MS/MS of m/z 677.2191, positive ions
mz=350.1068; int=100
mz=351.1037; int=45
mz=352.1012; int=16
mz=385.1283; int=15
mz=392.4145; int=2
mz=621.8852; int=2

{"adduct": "[2M+Na]+", "formula": "C15H19ClFN3O2", "instrument": "Bruker timsTOF Pro 2", "collision_energy": "20 eV", "ccs": "246.7"}
